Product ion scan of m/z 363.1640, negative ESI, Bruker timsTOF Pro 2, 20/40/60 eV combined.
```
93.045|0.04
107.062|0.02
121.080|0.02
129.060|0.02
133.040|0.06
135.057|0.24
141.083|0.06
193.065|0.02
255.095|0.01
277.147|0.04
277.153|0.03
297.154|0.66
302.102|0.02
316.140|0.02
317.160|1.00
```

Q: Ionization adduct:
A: [M+HCOO]-
Q: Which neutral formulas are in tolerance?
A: C13H25F3O5 (+1.2 ppm), C7H18F4N10 (+1.9 ppm), C9H24F2N6O2S (+2.7 ppm), C14H21F3N4O (-3.0 ppm), C11H22F4N4O2 (-6.6 ppm); 31 CHNOPSFCl formulas within 10 ppm
Q: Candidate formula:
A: C14H21F3N4O
Q: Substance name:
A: 3-(1-methyl-1H-pyrazol-5-yl)-N-[1-(2,2,2-trifluoroethyl)piperidin-3-yl]propanamide
Q: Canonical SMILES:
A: C1C(NC(=O)CCc2ccnn2C)CCCN1CC(F)(F)F
